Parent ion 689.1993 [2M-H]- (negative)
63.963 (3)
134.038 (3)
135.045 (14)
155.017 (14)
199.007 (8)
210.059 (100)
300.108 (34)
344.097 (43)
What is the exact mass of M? 345.1035. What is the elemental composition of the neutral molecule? C18H19NO4S. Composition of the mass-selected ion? C36H37N2O8S2-. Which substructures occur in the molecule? carboxylic acid; sulfonamide; benzene ring. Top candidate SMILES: CC1CN(S(=O)(=O)Cc2cccc(C(=O)O)c2)Cc2ccccc21. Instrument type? Bruker timsTOF Pro 2. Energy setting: 60 eV. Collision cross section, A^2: 244.1.
